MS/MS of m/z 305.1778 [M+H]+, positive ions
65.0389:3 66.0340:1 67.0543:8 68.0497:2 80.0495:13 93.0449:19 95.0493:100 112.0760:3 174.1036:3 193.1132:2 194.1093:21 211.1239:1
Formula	C16H21FN4O
Fragments	194.1093 C10H13FN3+, 95.0493 C6H7O+, 93.0449 C5H5N2+, 80.0495 C5H6N+, 67.0543 C5H7+
Groups	amide; tertiary amine; pyrrolidine; pyrimidine
Smiles	C1=C(C(=O)NCC2CC(F)CN2Cc2cncnc2)CCC1
Name	N-{[(2S,4S)-4-fluoro-1-[(pyrimidin-5-yl)methyl]pyrrolidin-2-yl]methyl}cyclopent-1-ene-1-carboxamide
Instrument	Bruker timsTOF Pro 2
Collision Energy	40 eV
Ccs	170.1
